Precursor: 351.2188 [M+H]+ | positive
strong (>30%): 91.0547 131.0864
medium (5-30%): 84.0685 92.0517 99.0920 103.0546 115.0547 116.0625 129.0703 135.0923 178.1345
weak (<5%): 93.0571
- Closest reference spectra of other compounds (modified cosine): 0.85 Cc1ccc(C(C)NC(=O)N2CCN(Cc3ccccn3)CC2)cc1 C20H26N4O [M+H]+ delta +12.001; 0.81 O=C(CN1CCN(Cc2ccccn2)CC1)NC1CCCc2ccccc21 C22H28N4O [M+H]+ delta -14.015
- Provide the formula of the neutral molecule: C21H26N4O
- Peak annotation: 131.0864 C10H11+; 116.0625 C9H8+; 99.0920 C5H11N2+; 92.0517 C6H6N+; 91.0547 C7H7+
- Which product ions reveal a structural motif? 91.0547 = benzyl/tropylium
- Chemical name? N-[cyclopropyl(phenyl)methyl]-4-[(pyridin-2-yl)methyl]piperazine-1-carboxamide
- Compound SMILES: c1(C(NC(=O)N2CCN(Cc3ccccn3)CC2)C2CC2)ccccc1
- Instrument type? Bruker timsTOF Pro 2
- Energy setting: 60 eV
- CCS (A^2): 177.8
